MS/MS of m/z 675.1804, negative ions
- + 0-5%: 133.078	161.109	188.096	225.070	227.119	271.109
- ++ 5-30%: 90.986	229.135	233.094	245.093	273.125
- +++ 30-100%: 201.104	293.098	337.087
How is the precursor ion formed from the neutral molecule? [2M-H]-
Write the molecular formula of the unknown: C15H18N2O5S
Peak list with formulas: 273.125 C15H17N2O3-, 245.093 C13H13N2O3-, 233.094 C12H13N2O3-, 229.135 C14H17N2O-, 201.104 C12H13N2O-, 90.986 C2H3O2S-
Predicted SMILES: Cc1ccc(NC(=O)C2CC2C(=O)O)cc1N1CCCS1(=O)=O
Which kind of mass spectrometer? Bruker timsTOF Pro 2
CE: 60 eV
CCS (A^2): 247.6
